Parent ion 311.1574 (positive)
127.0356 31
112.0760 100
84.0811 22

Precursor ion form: [M+H]+. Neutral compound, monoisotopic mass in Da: 310.1493. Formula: C16H20F2N2O2. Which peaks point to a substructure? 84.0811 = tetrahydropyridinium (piperidine type). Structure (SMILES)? CCN(Cc1ccc(F)cc1F)C(=O)C1CCCC(=O)N1C. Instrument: Bruker timsTOF Pro 2. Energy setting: 40 eV. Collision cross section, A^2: 169.4.
